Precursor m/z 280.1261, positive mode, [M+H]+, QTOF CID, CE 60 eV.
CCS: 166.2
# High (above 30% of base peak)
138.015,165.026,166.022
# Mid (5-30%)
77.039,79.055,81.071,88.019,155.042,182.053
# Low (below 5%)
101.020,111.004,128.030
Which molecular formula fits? C14H15F2N3O. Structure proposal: OC1CCC(Nc2cnc3cc(F)c(F)cc3n2)CC1. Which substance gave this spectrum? (1r,4r)-4-[(6,7-difluoroquinoxalin-2-yl)amino]cyclohexan-1-ol.
